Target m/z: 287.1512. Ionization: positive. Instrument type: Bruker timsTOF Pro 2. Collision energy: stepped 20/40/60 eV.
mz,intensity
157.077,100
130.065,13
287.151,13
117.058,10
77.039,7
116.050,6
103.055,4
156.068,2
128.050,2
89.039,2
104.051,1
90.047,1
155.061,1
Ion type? [M+H]+
Assigned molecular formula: C15H18N4O2
Q: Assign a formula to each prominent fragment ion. 157.077 C10H9N2+, 77.039 C6H5+
Which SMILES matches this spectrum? NC(=O)C1CN(Cc2ccn(-c3ccccc3)n2)CCO1
